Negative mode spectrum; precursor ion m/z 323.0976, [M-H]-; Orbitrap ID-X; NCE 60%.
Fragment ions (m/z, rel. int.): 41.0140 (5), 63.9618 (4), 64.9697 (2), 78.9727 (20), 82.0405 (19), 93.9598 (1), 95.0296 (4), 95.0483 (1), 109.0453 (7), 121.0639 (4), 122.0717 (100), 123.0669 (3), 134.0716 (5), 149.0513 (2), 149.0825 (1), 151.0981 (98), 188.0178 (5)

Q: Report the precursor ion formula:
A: C14H16FN4O2S-
Q: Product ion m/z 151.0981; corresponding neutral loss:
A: C7H5FO2S
Q: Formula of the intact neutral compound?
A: C14H17FN4O2S
Q: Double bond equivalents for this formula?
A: 8
Q: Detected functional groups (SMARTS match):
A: sulfonamide; benzene ring; pyrrolidine; aryl fluoride
Q: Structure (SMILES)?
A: Cc1nc(C2CCCN2S(=O)(=O)Cc2cccc(F)c2)n[nH]1
Q: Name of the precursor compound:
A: 3-{1-[(3-FLUOROPHENYL)METHANESULFONYL]PYRROLIDIN-2-YL}-5-METHYL-4H-1,2,4-TRIAZOLE
